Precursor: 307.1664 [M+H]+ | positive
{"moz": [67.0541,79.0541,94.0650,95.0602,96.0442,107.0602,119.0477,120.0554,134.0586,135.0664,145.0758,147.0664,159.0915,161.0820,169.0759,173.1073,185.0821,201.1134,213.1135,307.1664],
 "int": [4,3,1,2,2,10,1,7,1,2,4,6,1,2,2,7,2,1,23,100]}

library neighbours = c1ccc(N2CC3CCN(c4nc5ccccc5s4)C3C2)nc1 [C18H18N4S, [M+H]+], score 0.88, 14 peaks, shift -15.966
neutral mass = 306.1593
formula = C17H18N6
rdbe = 12
smiles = c1ccc(N2CC3CCN(c4ccc5nccn5n4)C3C2)nc1
instrument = Orbitrap ID-X
collision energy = NCE 20/45/60 merged
